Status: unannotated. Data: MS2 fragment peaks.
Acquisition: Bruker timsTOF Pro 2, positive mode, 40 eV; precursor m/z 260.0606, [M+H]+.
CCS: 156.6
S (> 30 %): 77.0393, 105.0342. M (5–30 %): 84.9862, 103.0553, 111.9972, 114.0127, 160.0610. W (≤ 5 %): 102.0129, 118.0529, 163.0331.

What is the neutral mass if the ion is [M+H]+? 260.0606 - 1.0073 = 259.0533 Da.
formula_candidates=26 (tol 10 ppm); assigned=C11H9N5OS; error=+2.1 ppm; rdbe=10
My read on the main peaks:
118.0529 C7H6N2+, loss of C4H4N3OS
114.0127 C3H4N3S+, loss of C8H6N2O
111.9972 C3H2N3S+, loss of C8H8N2O
84.9862 C2HN2S+, loss of C9H9N3O
77.0393 C6H5+, loss of C5H5N5OS; phenyl
Interpreted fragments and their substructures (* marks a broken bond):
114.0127 *CSc1nnc[nH]1
111.9972 *CSc1nnc[nH]1
77.0393 *c1ccccc1
All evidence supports C11H9N5OS with the connectivity c1ccc(-c2nnc(CSc3nnc[nH]3)o2)cc1.
